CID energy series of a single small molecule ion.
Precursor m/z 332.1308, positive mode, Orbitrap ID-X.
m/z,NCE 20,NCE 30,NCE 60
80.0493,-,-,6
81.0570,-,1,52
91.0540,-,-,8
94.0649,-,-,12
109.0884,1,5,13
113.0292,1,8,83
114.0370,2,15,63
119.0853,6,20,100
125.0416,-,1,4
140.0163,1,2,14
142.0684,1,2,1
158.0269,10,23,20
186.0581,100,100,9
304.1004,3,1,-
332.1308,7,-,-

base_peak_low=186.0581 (C8H12NO2S+); base_peak_high=119.0853 (C9H11+)
Anyone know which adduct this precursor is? [M+H]+
Empirical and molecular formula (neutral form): C18H21NO3S
Structure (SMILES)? CCOC(=O)c1sc(NC(=O)Cc2ccc(C)c(C)c2)cc1C
